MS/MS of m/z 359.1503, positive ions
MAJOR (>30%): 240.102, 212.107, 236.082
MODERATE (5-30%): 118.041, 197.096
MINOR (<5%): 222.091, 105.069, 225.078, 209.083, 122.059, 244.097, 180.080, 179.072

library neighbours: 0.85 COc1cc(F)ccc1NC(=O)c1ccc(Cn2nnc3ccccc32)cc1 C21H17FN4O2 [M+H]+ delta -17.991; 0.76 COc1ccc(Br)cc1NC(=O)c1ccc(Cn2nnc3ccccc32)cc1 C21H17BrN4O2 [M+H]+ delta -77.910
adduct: [M+H]+
candidate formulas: C21H18N4O2 (+0.1 ppm), C13H19F5N4O2 (+0.6 ppm), C11H16F2N10O2 (+1.2 ppm), C18H27FO2S2 (-1.8 ppm); 42 CHNOPSFCl formulas within 5 ppm
formula: C21H18N4O2
groups: amide, methoxy, benzene ring
name: 4-(1H-1,2,3-benzotriazol-1-ylmethyl)-N-(2-methoxyphenyl)benzamide
smiles: COc1ccccc1NC(=O)c1ccc(Cn2nnc3ccccc32)cc1
instrument: Orbitrap ID-X
collision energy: 30% (normalized)
